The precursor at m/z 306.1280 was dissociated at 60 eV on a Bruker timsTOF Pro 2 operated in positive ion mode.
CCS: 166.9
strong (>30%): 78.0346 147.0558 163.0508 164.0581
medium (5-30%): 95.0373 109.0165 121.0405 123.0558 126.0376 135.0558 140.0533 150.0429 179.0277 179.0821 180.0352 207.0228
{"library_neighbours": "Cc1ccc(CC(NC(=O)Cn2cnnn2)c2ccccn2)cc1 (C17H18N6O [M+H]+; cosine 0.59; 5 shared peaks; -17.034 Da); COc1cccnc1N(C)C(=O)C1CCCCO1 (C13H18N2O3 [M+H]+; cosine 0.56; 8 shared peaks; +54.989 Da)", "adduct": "[M+H]+", "candidate_formulas": "C10H22F3N3S2 (0.0 ppm), C15H19N3O2S (+3.0 ppm), C12H17F2N3O4 (+6.6 ppm), C9H19ClF3N5O (-7.5 ppm), C12H15N7O3 (-9.5 ppm); 41 CHNOPSFCl formulas within 10 ppm", "formula": "C15H19N3O2S", "smiles": "COc1cccnc1N(C)C(=O)c1scnc1C(C)(C)C"}
